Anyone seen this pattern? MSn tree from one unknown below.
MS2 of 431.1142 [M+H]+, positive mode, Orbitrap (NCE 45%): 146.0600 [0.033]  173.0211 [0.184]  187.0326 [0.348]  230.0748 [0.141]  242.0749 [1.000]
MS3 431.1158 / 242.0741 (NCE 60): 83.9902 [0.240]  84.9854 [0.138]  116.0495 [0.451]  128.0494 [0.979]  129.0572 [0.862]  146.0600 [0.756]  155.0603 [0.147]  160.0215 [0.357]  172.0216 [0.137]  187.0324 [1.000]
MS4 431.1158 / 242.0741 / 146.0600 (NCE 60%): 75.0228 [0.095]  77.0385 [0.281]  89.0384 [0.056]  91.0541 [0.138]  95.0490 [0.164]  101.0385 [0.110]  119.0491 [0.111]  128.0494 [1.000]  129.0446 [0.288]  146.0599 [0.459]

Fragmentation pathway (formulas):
C21H18F3N4OS+, minus C8H6F3NO gives C13H12N3S+
- From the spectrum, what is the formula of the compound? C21H17F3N4OS
- Suggested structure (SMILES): CCc1nn2c(CNC(=O)c3ccc(C(F)(F)F)cc3)c(-c3ccccc3)nc2s1
- Best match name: N-({2-ETHYL-6-PHENYLIMIDAZO[2,1-B][1,3,4]THIADIAZOL-5-YL}METHYL)-4-(TRIFLUOROMETHYL)BENZAMIDE
